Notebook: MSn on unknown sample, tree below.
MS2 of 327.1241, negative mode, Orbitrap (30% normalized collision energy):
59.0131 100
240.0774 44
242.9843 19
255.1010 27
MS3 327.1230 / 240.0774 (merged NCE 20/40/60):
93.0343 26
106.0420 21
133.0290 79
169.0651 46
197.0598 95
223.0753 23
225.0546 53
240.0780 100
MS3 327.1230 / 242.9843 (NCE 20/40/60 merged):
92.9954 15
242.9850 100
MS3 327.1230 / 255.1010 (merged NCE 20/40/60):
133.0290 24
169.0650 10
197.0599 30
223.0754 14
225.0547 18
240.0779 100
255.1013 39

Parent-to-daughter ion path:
C19H19O5-, minus C4H7O2 gives C15H12O3-
C19H19O5-, minus C3H4O2 gives C16H15O3-
{"adduct": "[M-H]-", "formula": "C19H20O5", "smiles": "COc1ccccc1C(=O)C(CCC(=O)O)c1ccccc1OC", "name": "4,5-bis(2-methoxyphenyl)-5-oxopentanoic acid"}
